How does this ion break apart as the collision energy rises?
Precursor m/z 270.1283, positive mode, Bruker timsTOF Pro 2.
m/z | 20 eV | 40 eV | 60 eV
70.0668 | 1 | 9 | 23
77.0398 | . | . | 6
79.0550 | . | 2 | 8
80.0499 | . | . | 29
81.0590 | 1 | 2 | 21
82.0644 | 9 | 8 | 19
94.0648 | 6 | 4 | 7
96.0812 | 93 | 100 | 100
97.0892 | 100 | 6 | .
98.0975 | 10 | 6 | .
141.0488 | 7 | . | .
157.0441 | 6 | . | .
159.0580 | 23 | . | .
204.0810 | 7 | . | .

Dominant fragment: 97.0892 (C6H11N+) at low energy, 96.0812 (C6H10N+) at high energy.
Which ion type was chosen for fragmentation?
[M+H-H2O]+
Main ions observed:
98.0975 C6H12N+; 97.0892 C6H11N+; 96.0812 C6H10N+; 82.0644 C5H8N+; 81.0590 C5H7N+; 80.0499 C5H6N+; 70.0668 C4H8N+
Identify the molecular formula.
C12H21N3O3S
Identify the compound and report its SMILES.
CC(C)c1nc(S(=O)(=O)N(C)CC(O)C2CC2)c[nH]1
